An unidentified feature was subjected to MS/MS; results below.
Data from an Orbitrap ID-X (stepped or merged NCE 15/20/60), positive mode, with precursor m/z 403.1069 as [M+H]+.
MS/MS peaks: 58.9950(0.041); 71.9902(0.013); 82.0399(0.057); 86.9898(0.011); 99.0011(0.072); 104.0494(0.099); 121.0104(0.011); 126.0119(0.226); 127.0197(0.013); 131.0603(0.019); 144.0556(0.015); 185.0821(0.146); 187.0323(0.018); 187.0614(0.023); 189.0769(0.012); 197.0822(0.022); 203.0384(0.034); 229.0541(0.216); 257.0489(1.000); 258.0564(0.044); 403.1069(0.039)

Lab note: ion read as [M+H]+, so M = 403.1069 - 1.0073 = 402.0996 Da.
Taking C19H14N8OS from the 104 candidates at 5 ppm (-3.7 ppm error, RDBE 17).
Annotated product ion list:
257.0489 C12H9N4OS+, loss of C7H6N4
229.0541 C11H9N4S+, loss of C8H6N4O
185.0821 C10H9N4+, loss of C9H6N4OS
Structural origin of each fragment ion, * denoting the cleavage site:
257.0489 *SCc1cc(=O)n2[nH]c(-c3ccccc3)nc2n1
The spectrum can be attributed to 2-phenyl-5-{[(1-phenyl-1H-tetrazol-5-yl)sulfanyl]methyl}[1,2,4]triazolo[1,5-a]pyrimidin-7(4H)-one, C19H14N8OS, O=c1cc(CSc2nnnn2-c2ccccc2)nc2nc(-c3ccccc3)[nH]n12.
